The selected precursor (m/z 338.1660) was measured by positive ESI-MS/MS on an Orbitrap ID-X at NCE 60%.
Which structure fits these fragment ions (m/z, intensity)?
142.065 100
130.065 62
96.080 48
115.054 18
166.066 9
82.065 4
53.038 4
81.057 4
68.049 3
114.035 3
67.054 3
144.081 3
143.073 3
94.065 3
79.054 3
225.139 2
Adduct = [M+H]+
Fragments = 142.065 C10H8N+, 130.065 C9H8N+, 96.080 C6H10N+
Formula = C20H20FN3O
Rdbe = 12
Groups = tertiary amine, benzene ring, pyridine, pyrrolidine, aryl fluoride
Smiles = Fc1ccc(OCC2CCN(Cc3ccnc4ccccc34)C2)nc1
